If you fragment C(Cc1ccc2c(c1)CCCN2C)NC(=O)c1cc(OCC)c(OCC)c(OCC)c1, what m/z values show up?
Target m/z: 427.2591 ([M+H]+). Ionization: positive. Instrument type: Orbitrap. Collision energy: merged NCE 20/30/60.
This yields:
427.2587[10.7] C25H35N2O4+|237.1122[100.0] C13H17O4+|209.0810[39.8] C11H13O4+|181.0497[26.8]|174.1276[18.8] C12H16N+|159.1043[3.0] C11H13N+|153.0182[23.3]|146.0965[7.3] C10H12N+
